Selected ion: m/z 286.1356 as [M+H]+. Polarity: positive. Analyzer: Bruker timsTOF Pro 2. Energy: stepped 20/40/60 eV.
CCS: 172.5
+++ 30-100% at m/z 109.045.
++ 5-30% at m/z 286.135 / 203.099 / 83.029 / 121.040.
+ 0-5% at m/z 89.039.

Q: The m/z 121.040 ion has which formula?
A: C6H5N2O+
Q: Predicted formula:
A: C16H16FN3O
Q: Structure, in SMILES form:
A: C=CCNC(=O)c1ccc(NCc2cccc(F)c2)nc1
Q: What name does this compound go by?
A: 6-{[(3-fluorophenyl)methyl]amino}-N-(prop-2-en-1-yl)pyridine-3-carboxamide
